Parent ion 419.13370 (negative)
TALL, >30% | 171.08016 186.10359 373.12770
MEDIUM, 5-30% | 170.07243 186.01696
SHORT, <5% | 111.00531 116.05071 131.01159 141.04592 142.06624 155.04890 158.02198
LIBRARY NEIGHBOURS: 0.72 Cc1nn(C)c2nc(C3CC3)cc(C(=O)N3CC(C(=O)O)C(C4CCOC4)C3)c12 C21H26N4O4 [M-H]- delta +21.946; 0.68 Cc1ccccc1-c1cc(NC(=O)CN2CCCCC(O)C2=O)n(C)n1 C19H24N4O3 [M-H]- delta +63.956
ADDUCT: [M+HCOO]-
NEUTRAL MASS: 374.1354
FORMULA: C19H17F3N4O
NEUTRAL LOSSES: CH2O2 (formic acid from the adduct) to 373.12770
SMILES: Cc1nn(C)c(NC(=O)NCc2cc(F)c(F)c(F)c2)c1-c1ccccc1
INSTRUMENT: Orbitrap ID-X, MSn scans merged into one pseudo-MS2
COLLISION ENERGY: merged NCE 15/20/40/60
